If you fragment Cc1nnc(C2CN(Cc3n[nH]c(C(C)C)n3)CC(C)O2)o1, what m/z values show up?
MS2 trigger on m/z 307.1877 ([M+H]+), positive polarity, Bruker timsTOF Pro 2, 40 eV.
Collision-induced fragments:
112.0776 100 C6H10NO+
196.1089 66 C9H14N3O2+
111.0560 30 C5H7N2O+
124.0877 23 C6H10N3+
181.1454 20 C9H17N4+
138.1033 12 C7H12N3+
223.1560 12 C11H19N4O+
99.0684 9
193.1452 6 C10H17N4+
181.1094 5 C8H13N4O+
195.1609 4 C10H19N4+
84.0817 4 C5H10N+
100.0763 3 C5H10NO+
205.1450 3 C11H17N4+
164.1183 3 C9H14N3+
99.0560 3 C4H7N2O+
153.1142 3 C7H13N4+
166.0983 2 C8H12N3O+
127.0514 2 C5H7N2O2+
CCS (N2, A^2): 169.6
